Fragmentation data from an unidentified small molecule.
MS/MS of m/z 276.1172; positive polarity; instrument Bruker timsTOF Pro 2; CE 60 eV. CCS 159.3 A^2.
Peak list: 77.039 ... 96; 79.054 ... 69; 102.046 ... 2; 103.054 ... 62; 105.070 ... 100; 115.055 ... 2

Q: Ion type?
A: [M+H]+
Q: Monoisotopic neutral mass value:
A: 275.1092
Q: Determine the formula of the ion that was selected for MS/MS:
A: C14H18N3OS+
Q: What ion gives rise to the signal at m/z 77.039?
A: C6H5+
Q: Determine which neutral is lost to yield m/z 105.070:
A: C6H9N3OS
Q: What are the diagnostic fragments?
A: 77.039 = phenyl
Q: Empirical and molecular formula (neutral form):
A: C14H17N3OS
Q: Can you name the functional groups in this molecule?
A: thioether; benzene ring
Q: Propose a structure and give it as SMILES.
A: CC=CCSc1n[nH]c(=O)n1CCc1ccccc1
